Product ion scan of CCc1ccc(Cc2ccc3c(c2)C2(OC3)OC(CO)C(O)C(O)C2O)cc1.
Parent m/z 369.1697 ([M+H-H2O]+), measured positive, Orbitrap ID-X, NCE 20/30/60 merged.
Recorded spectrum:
91.0538;38% C7H7+
119.0850;100% C9H11+
237.1267;33% C17H17O+
263.1421;17% C19H19O+
291.1376;17% C20H19O2+
